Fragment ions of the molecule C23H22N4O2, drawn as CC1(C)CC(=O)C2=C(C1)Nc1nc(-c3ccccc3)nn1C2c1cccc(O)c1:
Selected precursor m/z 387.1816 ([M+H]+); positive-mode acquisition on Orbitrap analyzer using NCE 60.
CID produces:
293.140 (999, C17H17N4O+), 161.082 (813, C8H9N4+), 171.044 (317, C11H7O2+), 237.077 (251, C13H9N4O+), 83.049 (227, C5H7O+), 107.049 (224, C7H7O+), 185.096 (174, C13H13O+), 187.061 (155, C9H7N4O+), 289.108 (148, C17H13N4O+), 209.096 (108, C15H13O+), 119.060 (89), 387.181 (85, C23H23N4O2+)
